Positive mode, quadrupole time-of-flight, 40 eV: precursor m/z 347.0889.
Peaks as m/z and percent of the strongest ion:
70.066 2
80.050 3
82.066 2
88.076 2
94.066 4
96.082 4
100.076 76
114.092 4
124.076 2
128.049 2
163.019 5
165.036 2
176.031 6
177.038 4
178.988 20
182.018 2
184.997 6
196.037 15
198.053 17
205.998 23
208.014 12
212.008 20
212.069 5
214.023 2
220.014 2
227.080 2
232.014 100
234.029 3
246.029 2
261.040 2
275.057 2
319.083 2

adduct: [M+H]+
formula: C14H14ClF3N4O
groups: tertiary amine, benzene ring, morpholine, trifluoromethyl, aryl chloride
smiles: FC(F)(F)c1ccc(Cl)c(-n2cc(CN3CCOCC3)nn2)c1
name: 4-({1-[2-chloro-5-(trifluoromethyl)phenyl]-1H-1,2,3-triazol-4-yl}methyl)morpholine
